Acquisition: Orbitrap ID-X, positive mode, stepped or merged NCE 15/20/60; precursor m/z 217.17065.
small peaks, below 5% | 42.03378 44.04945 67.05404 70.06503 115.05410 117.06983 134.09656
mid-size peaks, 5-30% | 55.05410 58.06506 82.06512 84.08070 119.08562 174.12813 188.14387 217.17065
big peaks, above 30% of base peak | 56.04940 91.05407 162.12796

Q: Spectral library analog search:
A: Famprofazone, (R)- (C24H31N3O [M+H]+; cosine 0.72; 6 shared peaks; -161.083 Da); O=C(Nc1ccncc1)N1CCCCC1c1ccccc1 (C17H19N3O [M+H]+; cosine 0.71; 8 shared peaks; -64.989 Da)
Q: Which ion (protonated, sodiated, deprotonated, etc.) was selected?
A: [M+H]+
Q: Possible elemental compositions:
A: C11H21FN2O (-1.9 ppm), C14H20N2 (+3.4 ppm)
Q: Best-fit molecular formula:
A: C14H20N2
Q: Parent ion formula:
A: C14H21N2+
Q: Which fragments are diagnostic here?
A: 91.05407 = benzyl/tropylium; 84.08070 = tetrahydropyridinium (piperidine type)
Q: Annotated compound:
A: GSK-LSD1
Q: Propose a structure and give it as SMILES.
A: c1ccc(C2CC2NC2CCNCC2)cc1
